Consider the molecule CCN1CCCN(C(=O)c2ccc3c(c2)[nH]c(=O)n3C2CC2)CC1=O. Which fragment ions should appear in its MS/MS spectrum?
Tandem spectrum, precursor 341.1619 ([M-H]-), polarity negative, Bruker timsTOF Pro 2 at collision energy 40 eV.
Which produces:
- 30-100%: 285.1374 [C15H17N4O2-],300.1231 [C15H16N4O3-],313.1312 [C16H17N4O3-],341.1632 [C18H21N4O3-]
- 5-30%: 132.0328 [C7H4N2O-],144.0332 [C8H4N2O-],145.0408 [C8H5N2O-],172.0636 [C10H8N2O-],200.0461 [C10H6N3O2-],227.0336,228.0782 [C12H10N3O2-],257.1407 [C14H17N4O-],272.1270,285.1000 [C14H13N4O3-],299.1141 [C15H15N4O3-]
- 0-5%: 269.1046 [C14H13N4O2-]
Collision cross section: 190.2
